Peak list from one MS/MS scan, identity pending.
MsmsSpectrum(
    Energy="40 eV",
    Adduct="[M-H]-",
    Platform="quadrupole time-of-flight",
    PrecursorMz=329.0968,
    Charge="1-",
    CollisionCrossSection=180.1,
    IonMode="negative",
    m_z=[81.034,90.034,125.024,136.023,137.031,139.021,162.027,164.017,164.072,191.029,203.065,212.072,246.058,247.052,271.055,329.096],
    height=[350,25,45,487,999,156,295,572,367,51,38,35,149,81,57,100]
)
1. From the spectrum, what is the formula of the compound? C17H18N2O3S
2. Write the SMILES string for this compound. C1(NC(=O)c2c(NC(=O)c3occc3C)sc3c2CCC3)CC1
